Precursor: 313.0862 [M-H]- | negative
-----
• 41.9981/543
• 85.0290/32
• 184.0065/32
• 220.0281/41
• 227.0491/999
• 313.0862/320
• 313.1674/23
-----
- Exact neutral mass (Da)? 314.0936
- State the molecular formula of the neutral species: C13H18N2O5S
- Which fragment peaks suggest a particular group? 41.9981 = cyanate
- Please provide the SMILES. CC(CNC(=O)c1cccc(S(=O)(=O)N(C)C)c1)C(=O)O
- Instrument: Orbitrap ID-X
- Collision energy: NCE 30%
